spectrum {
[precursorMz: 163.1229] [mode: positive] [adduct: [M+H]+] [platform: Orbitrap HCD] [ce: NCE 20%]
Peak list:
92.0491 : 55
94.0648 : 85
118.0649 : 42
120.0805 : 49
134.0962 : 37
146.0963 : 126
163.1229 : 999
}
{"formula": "C10H14N2", "smiles": "c1cncc(C2CCCCN2)c1"}
